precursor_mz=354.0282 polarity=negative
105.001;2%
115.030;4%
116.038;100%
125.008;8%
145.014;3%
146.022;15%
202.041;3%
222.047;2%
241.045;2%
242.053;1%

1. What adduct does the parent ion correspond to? [M-H]-
2. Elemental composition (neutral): C13H8F3N5O2S
3. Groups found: aniline nitrogen; sulfonamide; benzene ring; aryl fluoride
4. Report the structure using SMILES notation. O=S(=O)(Nc1ccc(F)c(F)c1F)c1cccc(-n2cnnn2)c1
5. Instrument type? Bruker timsTOF Pro 2
6. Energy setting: 40 eV
7. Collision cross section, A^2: 179.9
